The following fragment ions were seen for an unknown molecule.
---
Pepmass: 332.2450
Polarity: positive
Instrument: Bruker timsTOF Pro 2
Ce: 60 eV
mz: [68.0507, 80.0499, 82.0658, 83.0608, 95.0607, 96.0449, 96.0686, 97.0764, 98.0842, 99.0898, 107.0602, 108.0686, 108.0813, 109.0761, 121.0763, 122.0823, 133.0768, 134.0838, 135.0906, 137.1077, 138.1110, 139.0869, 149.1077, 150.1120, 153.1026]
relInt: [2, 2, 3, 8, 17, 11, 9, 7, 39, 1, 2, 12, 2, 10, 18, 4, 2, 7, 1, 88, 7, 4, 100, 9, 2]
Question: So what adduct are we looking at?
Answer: [M+H]+
Question: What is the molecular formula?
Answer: C18H29N5O
Question: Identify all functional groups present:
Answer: lactam, tertiary amine, piperazine, imidazole
Question: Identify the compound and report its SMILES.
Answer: Cc1nc2n(c1CN1CCN(C3CCN(C)C3=O)CC1)CCCC2
